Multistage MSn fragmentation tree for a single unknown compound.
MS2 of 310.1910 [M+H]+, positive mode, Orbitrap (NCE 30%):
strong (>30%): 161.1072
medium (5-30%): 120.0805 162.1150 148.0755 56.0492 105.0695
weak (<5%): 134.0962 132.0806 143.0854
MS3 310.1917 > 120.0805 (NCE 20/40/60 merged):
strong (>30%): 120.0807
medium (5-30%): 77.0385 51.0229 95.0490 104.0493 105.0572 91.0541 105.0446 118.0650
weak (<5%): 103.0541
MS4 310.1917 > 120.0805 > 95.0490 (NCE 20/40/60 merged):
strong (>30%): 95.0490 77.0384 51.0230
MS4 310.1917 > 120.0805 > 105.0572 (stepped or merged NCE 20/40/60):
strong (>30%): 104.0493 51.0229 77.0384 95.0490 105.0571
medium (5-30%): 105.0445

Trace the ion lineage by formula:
C19H24N3O+ -(C11H14N2O)-> C8H10N+ -(CH3)-> C7H7N+
What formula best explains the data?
C19H23N3O
What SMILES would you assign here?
COc1ccc(C(C)=NN2CCN(c3ccccc3)CC2)cc1
State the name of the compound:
N-(1-(4-METHOXYPHENYL)ETHYLIDENE)-4-PHENYL-1-PIPERAZINAMINE
